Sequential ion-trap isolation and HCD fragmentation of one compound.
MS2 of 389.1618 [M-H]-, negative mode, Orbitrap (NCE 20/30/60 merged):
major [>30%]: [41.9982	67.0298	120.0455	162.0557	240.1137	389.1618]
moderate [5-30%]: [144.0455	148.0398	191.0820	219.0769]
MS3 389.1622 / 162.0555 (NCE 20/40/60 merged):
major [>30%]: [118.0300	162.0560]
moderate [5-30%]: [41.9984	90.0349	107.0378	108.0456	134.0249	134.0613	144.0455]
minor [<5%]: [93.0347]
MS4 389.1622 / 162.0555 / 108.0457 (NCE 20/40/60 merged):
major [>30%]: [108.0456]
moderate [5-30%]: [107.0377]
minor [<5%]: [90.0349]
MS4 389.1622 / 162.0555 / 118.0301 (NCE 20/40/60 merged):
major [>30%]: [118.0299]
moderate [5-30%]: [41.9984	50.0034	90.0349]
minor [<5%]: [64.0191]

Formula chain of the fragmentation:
C22H21N4O3-, minus C13H13N3O gives C9H8NO2-, minus C3H2O gives C6H6NO-
C22H21N4O3-, minus C13H13N3O gives C9H8NO2-, minus C2H4O gives C7H4NO-
- Give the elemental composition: C22H22N4O3
- Best-matching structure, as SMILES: CC1Oc2ccccc2N(CC(=O)NCc2ccccc2Cn2ccnc2)C1=O
